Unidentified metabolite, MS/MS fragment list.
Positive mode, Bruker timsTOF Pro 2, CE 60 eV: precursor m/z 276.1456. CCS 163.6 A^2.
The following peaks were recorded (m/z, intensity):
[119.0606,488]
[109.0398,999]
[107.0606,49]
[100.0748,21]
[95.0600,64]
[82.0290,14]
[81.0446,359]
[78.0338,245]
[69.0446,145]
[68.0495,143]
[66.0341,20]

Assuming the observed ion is [M+H]+, M is 276.1456 - 1.0073 = 275.1383 Da.
formula_candidates=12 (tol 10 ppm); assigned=C13H17N5O2; error=+0.4 ppm; rdbe=8
Product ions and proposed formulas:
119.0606 C7H7N2+, loss of C6H11N3O2
109.0398 C5H5N2O+, loss of C8H13N3O
107.0606 C6H7N2+, loss of C7H11N3O2
95.0600 C5H7N2+, loss of C8H11N3O2
81.0446 C4H5N2+, loss of C9H13N3O2
78.0338 C5H4N+, loss of C8H14N4O2
69.0446 C3H5N2+, loss of C10H13N3O2
68.0495 C4H6N+, loss of C9H12N4O2
The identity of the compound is O(C)C1CC(c2ncc[nH]2)N(C(=O)c2c[nH]c(C)n2)C1, formula C13H17N5O2.
